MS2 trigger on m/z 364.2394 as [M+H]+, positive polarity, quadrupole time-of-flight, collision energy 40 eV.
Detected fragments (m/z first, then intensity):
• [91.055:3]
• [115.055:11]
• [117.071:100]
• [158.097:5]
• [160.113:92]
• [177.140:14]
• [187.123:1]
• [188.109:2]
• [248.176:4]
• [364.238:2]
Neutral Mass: 363.2311
Precursor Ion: C23H30N3O+
Formula: C23H29N3O
Rdbe: 11
Groups: amide, tertiary amine, aniline nitrogen, benzene ring, pyrrolidine
Smiles: CN(CC(=O)NCC1CCN(c2ccccc2)C1)C1Cc2ccccc2C1
Name: 2-[(2,3-dihydro-1H-inden-2-yl)(methyl)amino]-N-[(1-phenylpyrrolidin-3-yl)methyl]acetamide
